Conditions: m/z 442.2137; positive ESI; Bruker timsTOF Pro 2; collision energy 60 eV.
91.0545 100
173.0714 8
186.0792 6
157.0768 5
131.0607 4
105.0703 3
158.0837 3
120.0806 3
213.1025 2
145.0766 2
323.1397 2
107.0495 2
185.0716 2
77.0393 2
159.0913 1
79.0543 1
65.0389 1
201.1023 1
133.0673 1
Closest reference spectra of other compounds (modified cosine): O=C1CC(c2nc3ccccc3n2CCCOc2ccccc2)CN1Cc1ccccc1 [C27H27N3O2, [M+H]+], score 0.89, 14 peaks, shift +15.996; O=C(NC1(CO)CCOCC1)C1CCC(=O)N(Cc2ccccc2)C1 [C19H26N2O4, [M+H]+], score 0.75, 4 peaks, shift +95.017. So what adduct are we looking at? [M+H]+. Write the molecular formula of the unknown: C27H27N3O3. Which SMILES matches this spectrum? O=C1CC(c2nc3ccccc3n2CC(O)COc2ccccc2)CN1Cc1ccccc1.
